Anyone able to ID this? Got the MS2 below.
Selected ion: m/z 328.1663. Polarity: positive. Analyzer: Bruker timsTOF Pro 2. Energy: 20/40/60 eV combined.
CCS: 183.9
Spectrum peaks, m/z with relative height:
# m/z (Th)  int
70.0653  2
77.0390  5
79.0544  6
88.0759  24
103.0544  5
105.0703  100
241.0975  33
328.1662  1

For [M+H]+ the neutral molecule weighs 328.1663 - 1.0073 = 327.1590.
Considering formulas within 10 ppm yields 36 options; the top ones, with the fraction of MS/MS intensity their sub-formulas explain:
C11H21N9OS +0.1 ppm, 100%
C18H21N3O3 +2.2 ppm, 100%
C16H26NO4P -2.8 ppm, 100%
C17H26ClNO3 -3.4 ppm, 100%
C13H22ClN7O +4.9 ppm, 100%
Result: C18H21N3O3 (+2.2 ppm, RDBE 10). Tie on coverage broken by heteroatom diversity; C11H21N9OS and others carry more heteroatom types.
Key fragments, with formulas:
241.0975 C14H13N2O2+, loss of C4H9NO
105.0703 C8H9+, loss of C10H13N3O3
103.0544 C8H7+, loss of C10H15N3O3
88.0759 C4H10NO+, loss of C14H12N2O2
79.0544 C6H7+, loss of C12H15N3O3
77.0390 C6H5+, loss of C12H17N3O3; phenyl
Identified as (3S)-3-hydroxy-N-{1-[(4-methylphenyl)methyl]-2-oxo-1,2-dihydropyridin-3-yl}pyrrolidine-1-carboxamide (C18H21N3O3); SMILES: Cc1ccc(Cn2cccc(NC(=O)N3CCC(O)C3)c2=O)cc1
